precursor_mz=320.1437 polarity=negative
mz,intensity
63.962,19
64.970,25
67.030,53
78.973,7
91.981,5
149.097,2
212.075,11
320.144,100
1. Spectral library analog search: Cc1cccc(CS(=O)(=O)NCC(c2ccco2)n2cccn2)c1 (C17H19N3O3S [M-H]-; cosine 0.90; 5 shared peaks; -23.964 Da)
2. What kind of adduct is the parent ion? [M-H]-
3. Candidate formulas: C16H23N3O2S (-0.4 ppm), C10H22F3N3O5 (-0.6 ppm), C11H24ClN7S (+2.3 ppm); 16 CHNOPSFCl formulas within 5 ppm
4. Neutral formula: C16H23N3O2S
5. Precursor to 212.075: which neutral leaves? C6H8N2
6. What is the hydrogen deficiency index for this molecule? 7
7. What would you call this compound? N-(3-Imidazol-1-yl-propyl)-2,3,5,6-tetramethyl-benzenesulfonamide
8. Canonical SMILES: Cc1cc(C)c(C)c(S(=O)(=O)NCCCn2ccnc2)c1C
9. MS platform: Orbitrap ID-X, MSn scans merged into one pseudo-MS2
10. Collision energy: NCE 20/40/45/60 merged
